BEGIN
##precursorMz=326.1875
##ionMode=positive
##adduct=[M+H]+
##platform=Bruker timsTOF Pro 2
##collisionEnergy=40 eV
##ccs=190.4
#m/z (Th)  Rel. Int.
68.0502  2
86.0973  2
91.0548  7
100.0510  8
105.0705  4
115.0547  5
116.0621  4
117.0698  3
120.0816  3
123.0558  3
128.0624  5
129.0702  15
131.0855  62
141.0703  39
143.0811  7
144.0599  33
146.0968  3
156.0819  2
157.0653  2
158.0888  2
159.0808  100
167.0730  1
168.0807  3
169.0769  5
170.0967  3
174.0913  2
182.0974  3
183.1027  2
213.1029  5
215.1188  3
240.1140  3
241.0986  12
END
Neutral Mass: 325.1790
Formula: C19H23N3O2
Smiles: Cc1ccccc1C1CC1c1nc(CC(=O)NC2CCCC2)no1
